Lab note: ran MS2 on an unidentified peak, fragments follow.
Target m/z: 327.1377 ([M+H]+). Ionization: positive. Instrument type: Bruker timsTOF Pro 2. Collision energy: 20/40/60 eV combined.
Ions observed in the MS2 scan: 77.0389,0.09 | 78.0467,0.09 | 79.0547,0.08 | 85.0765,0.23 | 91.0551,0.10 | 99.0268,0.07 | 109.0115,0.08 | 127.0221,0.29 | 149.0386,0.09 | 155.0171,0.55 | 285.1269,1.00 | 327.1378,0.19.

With [M+H]+ as the ion type, we get M = 327.1377 - 1.0073 = 326.1304.
How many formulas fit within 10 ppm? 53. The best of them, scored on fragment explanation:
C13H16F2N6O2 +0.4 ppm, 86%
C15H22N2O4S +1.2 ppm, 100%
C16H15FN6O +3.9 ppm, 83%
C9H23N6O3PS +4.4 ppm, 100%
Tied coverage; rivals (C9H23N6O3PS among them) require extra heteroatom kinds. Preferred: C15H22N2O4S, +1.2 ppm, RDBE 6.
The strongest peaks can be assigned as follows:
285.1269 C13H21N2O3S+, loss of ketene (C2H2O)
155.0171 C7H7O2S+, loss of C8H16N2O2
127.0221 C6H7OS+, loss of C9H16N2O3
109.0115 C6H5S+, loss of C9H18N2O4
91.0551 C7H7+, loss of C8H16N2O4S
85.0765 C4H9N2+, loss of C11H14O4S
79.0547 C6H7+, loss of C9H16N2O4S
78.0467 C6H6+, loss of C9H17N2O4S
77.0389 C6H5+, loss of C9H18N2O4S; phenyl
Portions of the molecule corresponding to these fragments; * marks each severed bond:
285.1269 *N1CCN(S(=O)(=O)c2cc(C)ccc2OCC)CC1
155.0171 *c1ccc(C)cc1S(*)(=O)=O
91.0551 *c1ccc(C)cc1*
85.0765 *N1CCN(*)CC1
Identified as CCOc1ccc(C)cc1S(=O)(=O)N1CCN(C(C)=O)CC1 (molecular formula C15H22N2O4S).
